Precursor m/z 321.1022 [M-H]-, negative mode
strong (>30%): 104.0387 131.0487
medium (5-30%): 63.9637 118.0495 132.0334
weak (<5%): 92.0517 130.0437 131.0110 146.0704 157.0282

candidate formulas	C14H18N4O3S (-1.5 ppm), C10H21ClF2N2O5 (-3.8 ppm), C12H20F5O2P (-8.2 ppm); 61 CHNOPSFCl formulas within 10 ppm
formula	C14H18N4O3S
smiles	CC1CN(C(=O)c2c[nH]cc2-c2cnn(C)c2)CCS1(=O)=O
instrument	Bruker timsTOF Pro 2
collision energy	60 eV
ccs	189.9
